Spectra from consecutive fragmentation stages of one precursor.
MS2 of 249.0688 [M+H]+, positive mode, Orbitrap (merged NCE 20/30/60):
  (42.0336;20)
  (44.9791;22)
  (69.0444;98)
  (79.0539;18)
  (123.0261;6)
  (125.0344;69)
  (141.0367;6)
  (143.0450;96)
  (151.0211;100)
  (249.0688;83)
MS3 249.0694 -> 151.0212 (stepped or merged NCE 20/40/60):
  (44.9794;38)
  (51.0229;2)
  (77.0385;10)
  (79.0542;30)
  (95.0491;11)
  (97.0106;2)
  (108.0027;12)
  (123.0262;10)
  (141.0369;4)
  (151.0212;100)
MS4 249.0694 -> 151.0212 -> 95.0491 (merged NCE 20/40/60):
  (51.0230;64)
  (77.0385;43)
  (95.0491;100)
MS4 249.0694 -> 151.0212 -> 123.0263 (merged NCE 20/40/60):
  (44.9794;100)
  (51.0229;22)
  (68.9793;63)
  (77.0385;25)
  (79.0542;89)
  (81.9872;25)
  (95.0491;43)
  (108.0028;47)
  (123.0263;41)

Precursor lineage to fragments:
C12H13N2O2S+ -(C4H6N2O)-> C8H7OS+ -(C2S)-> C6H7O+
C12H13N2O2S+ -(C4H6N2O)-> C8H7OS+ -(CO)-> C7H7S+
Question: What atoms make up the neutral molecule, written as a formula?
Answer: C12H12N2O2S
Question: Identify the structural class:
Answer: Organic oxygen compounds > Organooxygen compounds > Carbonyl compounds
Question: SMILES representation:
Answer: c1(C(=O)c2[nH]c(=O)[nH]c2C)ccc(SC)cc1
Question: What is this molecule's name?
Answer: Enoximone
